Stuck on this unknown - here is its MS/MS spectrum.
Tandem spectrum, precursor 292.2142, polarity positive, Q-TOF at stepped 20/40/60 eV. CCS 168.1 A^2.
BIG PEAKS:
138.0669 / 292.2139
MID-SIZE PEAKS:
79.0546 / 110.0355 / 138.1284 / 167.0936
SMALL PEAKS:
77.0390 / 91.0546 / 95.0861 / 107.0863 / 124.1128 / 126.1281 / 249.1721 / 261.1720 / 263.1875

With [M+H]+ as the ion type, we get M = 292.2142 - 1.0073 = 291.2069.
The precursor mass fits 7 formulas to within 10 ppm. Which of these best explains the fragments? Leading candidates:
C12H26FN5O2 -0.4 ppm, 9%
C13H30N3O2P -2.2 ppm, 9%
C15H25N5O +3.5 ppm, 100%
Since C15H25N5O explains more fragment intensity than any rival, it was chosen (+3.5 ppm, RDBE 6).
Breaking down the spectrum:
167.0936 C7H11N4O+, loss of C8H15N
138.1284 C9H16N+, loss of C6H10N4O
138.0669 C6H8N3O+, loss of C9H18N2
110.0355 C4H4N3O+, loss of C11H22N2
79.0546 C6H7+, loss of C9H19N5O
Possible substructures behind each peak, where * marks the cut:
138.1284 *CCC1(CC*)CCCN1C
138.0669 *C(=O)c1nn(CC)nc1C
110.0355 *C(=O)c1nn(*)nc1C
The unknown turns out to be 8-(2-ethyl-5-methyl-2H-1,2,3-triazole-4-carbonyl)-1-methyl-1,8-diazaspiro[4.5]decane; its formula is C15H25N5O and its SMILES is CCn1nc(C)c(C(=O)N2CCC3(CCCN3C)CC2)n1.
